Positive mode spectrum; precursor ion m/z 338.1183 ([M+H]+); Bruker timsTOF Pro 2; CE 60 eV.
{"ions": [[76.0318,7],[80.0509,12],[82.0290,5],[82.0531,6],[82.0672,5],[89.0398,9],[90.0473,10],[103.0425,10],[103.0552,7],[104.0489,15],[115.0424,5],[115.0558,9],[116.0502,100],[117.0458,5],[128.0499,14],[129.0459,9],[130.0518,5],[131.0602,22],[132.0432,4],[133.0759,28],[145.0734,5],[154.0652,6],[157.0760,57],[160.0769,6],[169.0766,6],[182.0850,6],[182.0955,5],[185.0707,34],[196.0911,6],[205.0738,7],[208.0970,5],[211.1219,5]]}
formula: C15H19N3O4S
smiles: COCc1ccccc1-c1noc(CC2CNCCS2(=O)=O)n1
